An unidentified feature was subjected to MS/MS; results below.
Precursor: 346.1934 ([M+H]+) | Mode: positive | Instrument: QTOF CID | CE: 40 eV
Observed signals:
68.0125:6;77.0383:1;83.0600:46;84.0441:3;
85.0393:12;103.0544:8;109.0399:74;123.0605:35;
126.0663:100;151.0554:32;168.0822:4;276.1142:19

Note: [M+H]+ assumed; M = 346.1934 - 1.0073 = 345.1861 Da.
formula_candidates=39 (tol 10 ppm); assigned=C19H24FN3O2; error=+2.5 ppm; rdbe=9
Fragment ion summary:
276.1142 C14H15FN3O2+, loss of C5H10
151.0554 C9H8FO+, loss of C10H17N3O
126.0663 C5H8N3O+, loss of C14H17FO
123.0605 C8H8F+, loss of C11H17N3O2
109.0399 C5H5N2O+, loss of C14H20FNO
103.0544 C8H7+, loss of C11H18FN3O2
83.0600 C4H7N2+, loss of C15H18FNO2
Rough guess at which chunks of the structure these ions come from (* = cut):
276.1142 *n1ncc(C(=O)NC2c3cccc(F)c3OC2C)c1C
151.0554 *C1c2cccc(F)c2OC1C
126.0663 *NC(=O)c1cnn(*)c1C
109.0399 *C(=O)c1cnn(*)c1C
So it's CCC(CC)n1ncc(C(=O)NC2c3cccc(F)c3OC2C)c1C, which fits C19H24FN3O2.
